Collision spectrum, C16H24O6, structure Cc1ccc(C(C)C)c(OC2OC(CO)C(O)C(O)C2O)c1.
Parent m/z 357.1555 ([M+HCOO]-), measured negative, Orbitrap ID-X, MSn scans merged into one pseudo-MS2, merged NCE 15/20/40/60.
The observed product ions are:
44.9979 / 100; 71.0137 / 8; 85.0294 / 4; 101.0243 / 5; 149.0971 / 33; 161.0455 / 9; 311.1485 / 4; 357.1532 / 12
